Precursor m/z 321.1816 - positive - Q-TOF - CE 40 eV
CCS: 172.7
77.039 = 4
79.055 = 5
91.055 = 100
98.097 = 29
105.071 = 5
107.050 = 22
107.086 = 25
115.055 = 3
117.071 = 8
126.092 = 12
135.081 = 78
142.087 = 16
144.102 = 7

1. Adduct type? [M+H]+
2. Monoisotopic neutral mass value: 320.1736
3. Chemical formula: C17H24N2O4
4. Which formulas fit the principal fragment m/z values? 135.081 C9H11O+, 107.086 C8H11+, 107.050 C7H7O+, 98.097 C6H12N+, 91.055 C7H7+
5. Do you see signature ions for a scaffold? 91.055 = benzyl/tropylium, 77.039 = phenyl
6. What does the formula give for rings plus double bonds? 7
7. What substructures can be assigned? carboxylic acid, urea, benzene ring, piperidine
8. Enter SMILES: CCOc1ccccc1CNC(=O)N1CCC(C)C(C(=O)O)C1
